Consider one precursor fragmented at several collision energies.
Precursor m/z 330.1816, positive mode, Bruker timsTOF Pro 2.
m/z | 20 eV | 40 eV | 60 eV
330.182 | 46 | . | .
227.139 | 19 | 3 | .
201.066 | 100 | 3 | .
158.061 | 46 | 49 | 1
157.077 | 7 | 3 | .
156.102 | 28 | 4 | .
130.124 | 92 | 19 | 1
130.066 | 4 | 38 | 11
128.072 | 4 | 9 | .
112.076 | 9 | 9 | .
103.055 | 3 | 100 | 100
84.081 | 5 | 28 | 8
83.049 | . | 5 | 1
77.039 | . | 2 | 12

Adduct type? [M+H]+
Suggest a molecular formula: C18H23N3O3
Structure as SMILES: CCOCC1CCN(C(=O)NCc2coc(-c3ccccc3)n2)C1
